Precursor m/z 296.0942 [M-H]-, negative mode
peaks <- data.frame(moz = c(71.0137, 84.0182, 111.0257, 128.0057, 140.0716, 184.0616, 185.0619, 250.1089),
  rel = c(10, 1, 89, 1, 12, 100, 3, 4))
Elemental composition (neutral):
C14H16FNO5
Which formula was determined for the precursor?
C14H15FNO5-
Which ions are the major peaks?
184.0616 C8H10NO4-, 140.0716 C7H10NO2-, 111.0257 C6H4FO-, 71.0137 C3H3O2-
What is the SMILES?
O=C(O)C1COCCN1C(=O)CCOc1ccccc1F
Instrument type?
Bruker timsTOF Pro 2
Collision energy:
20 eV
Collision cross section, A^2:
250.8
